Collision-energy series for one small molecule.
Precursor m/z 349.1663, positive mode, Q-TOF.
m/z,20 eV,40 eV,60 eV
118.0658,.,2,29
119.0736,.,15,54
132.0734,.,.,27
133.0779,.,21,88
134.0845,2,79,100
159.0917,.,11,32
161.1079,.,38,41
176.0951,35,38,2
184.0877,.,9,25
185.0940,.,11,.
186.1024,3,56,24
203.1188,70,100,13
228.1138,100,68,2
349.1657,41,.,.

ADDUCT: [M+H]+
FRAGMENTS: 203.1188 C12H15N2O+; 186.1024 C11H12N3+; 184.0877 C11H10N3+; 176.0951 C10H12N2O+; 161.1079 C10H13N2+; 159.0917 C10H11N2+; 134.0845 C8H10N2+; 133.0779 C8H9N2+
FORMULA: C20H20N4O2
SMILES: c1cc2c(cc1NC(C)c1nnc(-c3ccccc3)o1)CCN2C(C)=O
NAME: 1-(5-{[1-(5-phenyl-1,3,4-oxadiazol-2-yl)ethyl]amino}-2,3-dihydro-1H-indol-1-yl)ethan-1-one
